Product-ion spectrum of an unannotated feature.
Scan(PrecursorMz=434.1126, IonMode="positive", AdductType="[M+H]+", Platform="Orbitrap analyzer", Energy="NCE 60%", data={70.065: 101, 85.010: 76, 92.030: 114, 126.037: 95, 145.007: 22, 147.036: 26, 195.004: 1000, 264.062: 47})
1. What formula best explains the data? C16H21F2N5O3S2
2. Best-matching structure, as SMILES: Cc1nc(CCNC(=O)C2CCCN2S(=O)(=O)c2cnn(C(F)F)c2C)cs1
3. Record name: 1-{[1-(DIFLUOROMETHYL)-5-METHYL-1H-PYRAZOL-4-YL]SULFONYL}-N-[2-(2-METHYL-1,3-THIAZOL-4-YL)ETHYL]PROLINAMIDE
